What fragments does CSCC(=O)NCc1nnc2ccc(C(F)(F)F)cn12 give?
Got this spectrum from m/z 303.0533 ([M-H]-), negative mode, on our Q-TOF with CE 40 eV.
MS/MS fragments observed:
```text
95.0057 <241>
116.0249 <157> = C6H2N3-
119.0053 <290>
126.0097 <623>
135.0364 <44>
135.0387 <32>
139.0081 <31>
139.0114 <74>
146.0160 <914> = C7HFN3-
161.0304 <27>
166.0214 <263> = C7H2F2N3-
174.0493 <22>
186.0286 <1000> = C7H3F3N3-
195.0313 <52>
197.0474 <109>
217.0517 <28> = C10H6FN4O-
```
Ion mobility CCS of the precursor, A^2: 159.0
